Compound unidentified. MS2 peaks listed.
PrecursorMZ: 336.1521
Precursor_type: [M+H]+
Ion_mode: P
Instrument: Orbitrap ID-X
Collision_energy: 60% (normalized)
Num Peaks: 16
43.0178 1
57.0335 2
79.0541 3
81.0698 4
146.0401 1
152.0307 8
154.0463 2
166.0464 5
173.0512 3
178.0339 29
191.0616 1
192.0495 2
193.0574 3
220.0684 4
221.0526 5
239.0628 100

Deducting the [M+H]+ adduct from the precursor gives 336.1521 - 1.0073 = 335.1448 Da.
The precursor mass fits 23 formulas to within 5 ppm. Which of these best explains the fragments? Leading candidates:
C12H25N5O2S2 -0.4 ppm, 88%
C8H21F3N7O2P +0.5 ppm, 75%
C17H19F2N3O2 +0.9 ppm, 100%
C11H21N5O7 +2.2 ppm, 77%
The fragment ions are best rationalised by C17H19F2N3O2 (delta +0.9 ppm, RDBE 9).
Diagnostic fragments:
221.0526 C11H7F2N2O+, loss of C6H13NO
220.0684 C11H8F2N3+, loss of C6H12O2
193.0574 C10H7F2N2+, loss of C7H13NO2
178.0339 C9H4F2N2+, loss of C8H16NO2
81.0698 C6H9+, loss of C11H11F2N3O2
Suggested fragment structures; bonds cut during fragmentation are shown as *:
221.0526 *C(=O)c1cc(C)n(-c2ccc(F)cc2F)n1
193.0574 *c1cc(C)n(-c2ccc(F)cc2F)n1
178.0339 *c1cc(*)n(-c2ccc(F)cc2F)n1
Spectrum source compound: Cc1cc(C(=O)NCC2CCCOC2)nn1-c1ccc(F)cc1F, C17H19F2N3O2.
